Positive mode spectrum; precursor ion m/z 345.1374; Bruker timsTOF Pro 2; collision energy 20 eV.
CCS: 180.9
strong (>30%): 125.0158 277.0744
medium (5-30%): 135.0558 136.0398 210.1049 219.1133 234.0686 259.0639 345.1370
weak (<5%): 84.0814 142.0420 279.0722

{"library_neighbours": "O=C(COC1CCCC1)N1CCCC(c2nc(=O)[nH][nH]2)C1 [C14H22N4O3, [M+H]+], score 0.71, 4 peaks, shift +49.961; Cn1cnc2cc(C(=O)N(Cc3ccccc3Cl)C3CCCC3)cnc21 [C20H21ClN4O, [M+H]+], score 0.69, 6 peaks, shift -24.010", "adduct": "[M+H]+", "formula": "C19H21ClN2O2", "precursor_ion": "C19H22ClN2O2+", "fragments": "277.0744 C14H14ClN2O2+, 259.0639 C14H12ClN2O+, 234.0686 C13H13ClNO+, 219.1133 C12H15N2O2+, 210.1049 C12H17ClN+, 136.0398 C7H6NO2+, 135.0558 C7H7N2O+, 125.0158 C7H6Cl+", "diagnostic_ions": "125.0158 = chlorobenzyl", "smiles": "Cc1cc(=O)c(C(=O)N(Cc2ccccc2Cl)C2CCCC2)c[nH]1"}
